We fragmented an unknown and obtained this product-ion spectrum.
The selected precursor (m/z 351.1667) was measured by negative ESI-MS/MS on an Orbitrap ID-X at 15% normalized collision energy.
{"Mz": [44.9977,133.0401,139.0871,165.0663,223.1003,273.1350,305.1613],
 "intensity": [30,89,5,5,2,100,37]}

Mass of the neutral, [M+HCOO]- basis: 351.1667 - 44.9982 = 306.1685 Da
Considering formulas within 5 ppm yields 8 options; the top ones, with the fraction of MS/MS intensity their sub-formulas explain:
C10H23ClN8O +0.5 ppm, 50%
C9H23N8O2P +1.1 ppm, 52%
C15H22N4O3 -2.3 ppm, 99%
Fragment-based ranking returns C15H22N4O3; error = -2.3 ppm, RDBE = 7.
Here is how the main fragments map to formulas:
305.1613 C15H21N4O3-, loss of formic acid from the adduct (CH2O2)
273.1350 C14H17N4O2-, loss of C2H6O3
165.0663 C8H9N2O2-, loss of C8H14N2O3
139.0871 C7H11N2O-, loss of C9H12N2O4
133.0401 C7H5N2O-, loss of C9H18N2O4
44.9977 CHO2-, loss of C15H22N4O3
Formula C15H22N4O3 - structure CNC1(CNC(=O)Nc2cccc(NC(=O)OC)c2)CCC1.
